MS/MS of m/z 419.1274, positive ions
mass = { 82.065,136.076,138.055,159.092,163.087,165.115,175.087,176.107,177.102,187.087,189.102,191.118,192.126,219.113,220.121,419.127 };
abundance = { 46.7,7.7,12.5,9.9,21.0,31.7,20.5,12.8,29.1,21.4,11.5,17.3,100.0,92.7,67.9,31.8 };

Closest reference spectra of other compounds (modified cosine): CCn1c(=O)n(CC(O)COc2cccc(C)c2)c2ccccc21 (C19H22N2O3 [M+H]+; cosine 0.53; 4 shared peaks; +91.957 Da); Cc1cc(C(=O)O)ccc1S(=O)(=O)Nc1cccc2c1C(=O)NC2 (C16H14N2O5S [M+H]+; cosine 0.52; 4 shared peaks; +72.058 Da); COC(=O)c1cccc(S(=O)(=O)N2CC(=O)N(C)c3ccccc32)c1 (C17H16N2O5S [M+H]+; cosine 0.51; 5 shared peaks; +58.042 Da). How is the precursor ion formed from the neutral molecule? [M+H]+. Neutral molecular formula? C20H22N2O6S. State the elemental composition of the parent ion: C20H23N2O6S+. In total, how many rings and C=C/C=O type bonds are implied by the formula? 11. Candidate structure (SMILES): COc1cc(NS(=O)(=O)c2ccc3c(c2)OCCO3)ccc1N1CCCCC1=O. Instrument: Orbitrap ID-X. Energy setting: 45% (normalized).
